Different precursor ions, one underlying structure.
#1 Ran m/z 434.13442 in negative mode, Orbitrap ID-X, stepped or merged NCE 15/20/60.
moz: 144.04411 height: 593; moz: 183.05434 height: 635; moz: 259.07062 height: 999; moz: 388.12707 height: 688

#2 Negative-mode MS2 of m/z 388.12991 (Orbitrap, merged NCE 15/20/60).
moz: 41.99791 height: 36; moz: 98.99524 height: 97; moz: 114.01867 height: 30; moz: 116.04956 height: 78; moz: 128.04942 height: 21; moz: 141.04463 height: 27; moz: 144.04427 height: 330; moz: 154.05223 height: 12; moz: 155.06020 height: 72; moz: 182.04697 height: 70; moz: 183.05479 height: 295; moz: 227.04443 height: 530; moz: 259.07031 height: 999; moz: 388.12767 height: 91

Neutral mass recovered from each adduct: 389.1362 from 434.13442 as [M+HCOO]-; 389.1372 from 388.12991 as [M-H]-.
Formula: C22H19N3O4
Fragments: from the [M-H]- precursor, 259.07031 C13H11N2O4-; 227.04443 C12H7N2O3-; 183.05479 C11H7N2O-; 144.04427 C9H6NO-; 116.04956 C8H6N-
Smiles: COC(=O)C(Cc1c[nH]c2ccccc12)NC(=O)c1cc(=O)[nH]c2ccccc12
